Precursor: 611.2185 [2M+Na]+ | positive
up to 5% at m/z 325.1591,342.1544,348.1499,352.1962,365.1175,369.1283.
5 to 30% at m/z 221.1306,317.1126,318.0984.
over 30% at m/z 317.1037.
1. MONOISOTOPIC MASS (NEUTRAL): 294.1150
2. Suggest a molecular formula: C13H18N4O2S
3. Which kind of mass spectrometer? Bruker timsTOF Pro 2
4. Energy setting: 20 eV
5. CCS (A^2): 245.6
